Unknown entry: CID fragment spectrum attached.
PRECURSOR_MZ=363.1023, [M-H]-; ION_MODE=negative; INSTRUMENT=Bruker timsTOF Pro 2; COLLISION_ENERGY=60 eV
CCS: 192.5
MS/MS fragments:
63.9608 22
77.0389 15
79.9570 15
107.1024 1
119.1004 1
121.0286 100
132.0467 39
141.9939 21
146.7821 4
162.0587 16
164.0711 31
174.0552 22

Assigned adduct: [M-H]-. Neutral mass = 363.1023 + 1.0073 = 364.1096 Da.
Exam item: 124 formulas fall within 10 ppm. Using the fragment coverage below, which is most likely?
C17H20N2O5S +0.8 ppm, 98%
C10H20N8O3S2 -1.1 ppm, 98%
C15H22F2N2O2S2 +1.4 ppm, 93%
C14H21FN2O6S -2.4 ppm, 98%
C12H21ClN6O3S +3.1 ppm, 98%
Coverage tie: C17H20N2O5S and C10H20N8O3S2. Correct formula C17H20N2O5S, mass error +0.8 ppm, RDBE 9.
What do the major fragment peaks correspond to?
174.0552 C10H8NO2-, loss of C7H11NO3S
164.0711 C9H10NO2-, loss of C8H9NO3S
162.0587 C6H12NO2S-, loss of C11H7NO3
132.0467 C8H6NO-, loss of C9H13NO4S
79.9570 O3S-, loss of C17H19N2O2
77.0389 C6H5-, loss of C11H14N2O5S
63.9608 O2S-, loss of C17H19N2O3
Best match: O=C(c1ccccc1)N1CCOC(CS(=O)(=O)NCc2ccco2)C1 [C17H20N2O5S]
